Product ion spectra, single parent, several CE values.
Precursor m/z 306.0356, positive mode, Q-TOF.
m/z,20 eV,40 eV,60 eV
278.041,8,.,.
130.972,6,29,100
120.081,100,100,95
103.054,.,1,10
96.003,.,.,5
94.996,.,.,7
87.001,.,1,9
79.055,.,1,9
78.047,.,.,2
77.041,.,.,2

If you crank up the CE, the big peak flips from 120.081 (C8H10N+) to 130.972 (C5H4ClS+).
{"adduct": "[M+H-NH3]+", "fragments": "130.972 C5H4ClS+, 120.081 C8H10N+, 103.054 C8H7+", "formula": "C15H15ClN2O2S", "smiles": "CC(NC(=O)Cc1ccc(Cl)s1)(C(N)=O)c1ccccc1"}
